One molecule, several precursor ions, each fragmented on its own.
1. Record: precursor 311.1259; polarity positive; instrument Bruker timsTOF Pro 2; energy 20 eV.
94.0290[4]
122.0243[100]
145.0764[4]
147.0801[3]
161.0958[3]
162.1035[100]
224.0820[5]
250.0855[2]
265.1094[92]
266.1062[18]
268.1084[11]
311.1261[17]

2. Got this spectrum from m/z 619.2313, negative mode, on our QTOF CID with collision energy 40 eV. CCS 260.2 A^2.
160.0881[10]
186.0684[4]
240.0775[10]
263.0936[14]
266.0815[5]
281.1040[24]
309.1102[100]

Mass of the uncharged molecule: 310.1186 from 311.1259 as [M+H]+; 310.1193 from 619.2313 as [2M-H]-.
formula: C15H14N6O2
fragments: from the [M+H]+ precursor, 122.0243 C6H4NO2+; 94.0290 C5H4NO+
smiles: c1(O)ncccc1C(=O)Nc1ccc(C)c(-n2nnnc2C)c1
